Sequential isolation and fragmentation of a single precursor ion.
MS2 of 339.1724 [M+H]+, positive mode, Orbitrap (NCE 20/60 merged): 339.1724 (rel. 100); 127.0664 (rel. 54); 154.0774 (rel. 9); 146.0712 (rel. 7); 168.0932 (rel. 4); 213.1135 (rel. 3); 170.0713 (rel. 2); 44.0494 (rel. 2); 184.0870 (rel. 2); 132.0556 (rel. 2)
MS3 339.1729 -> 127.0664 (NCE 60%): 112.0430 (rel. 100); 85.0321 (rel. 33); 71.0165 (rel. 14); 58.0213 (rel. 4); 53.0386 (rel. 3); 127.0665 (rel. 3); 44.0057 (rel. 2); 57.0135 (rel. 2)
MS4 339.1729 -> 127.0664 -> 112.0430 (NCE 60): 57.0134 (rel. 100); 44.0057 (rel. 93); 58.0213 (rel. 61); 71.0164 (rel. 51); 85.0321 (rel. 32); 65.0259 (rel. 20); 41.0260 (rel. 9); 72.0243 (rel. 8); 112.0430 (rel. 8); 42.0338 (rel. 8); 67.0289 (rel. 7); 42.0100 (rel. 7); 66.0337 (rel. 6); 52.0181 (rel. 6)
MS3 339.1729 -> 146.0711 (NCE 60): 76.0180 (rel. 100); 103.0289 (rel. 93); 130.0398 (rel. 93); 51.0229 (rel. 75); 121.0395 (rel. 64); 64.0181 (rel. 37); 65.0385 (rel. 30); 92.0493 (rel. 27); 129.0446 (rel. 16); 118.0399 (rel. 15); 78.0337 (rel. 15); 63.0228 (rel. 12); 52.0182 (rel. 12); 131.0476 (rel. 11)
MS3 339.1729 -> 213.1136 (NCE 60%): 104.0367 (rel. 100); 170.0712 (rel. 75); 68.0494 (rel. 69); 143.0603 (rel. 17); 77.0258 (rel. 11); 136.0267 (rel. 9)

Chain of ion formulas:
C18H20FN6+ -(C12H12N4)-> C6H8FN2+ -(CH3)-> C5H5FN2+
C18H20FN6+ -(C10H12FN3)-> C8H8N3+
C18H20FN6+ -(C6H7FN2)-> C12H13N4+
1. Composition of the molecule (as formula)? C18H19FN6
2. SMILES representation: CCc1ncnc(N2CC3CN(c4ccc(C#N)nc4)CC3C2)c1F
